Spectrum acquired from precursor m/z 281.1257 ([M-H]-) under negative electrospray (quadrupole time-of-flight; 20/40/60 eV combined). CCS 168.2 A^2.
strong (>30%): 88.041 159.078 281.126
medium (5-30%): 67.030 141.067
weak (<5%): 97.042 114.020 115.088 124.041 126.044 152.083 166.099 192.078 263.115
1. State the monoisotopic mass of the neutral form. 282.1328
2. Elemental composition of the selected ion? C12H17N4O4-
3. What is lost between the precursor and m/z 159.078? C6H6N2O
4. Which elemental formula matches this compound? C12H18N4O4
5. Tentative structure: CC(NC(=O)CN(C)C(=O)C(C)n1cccn1)C(=O)O
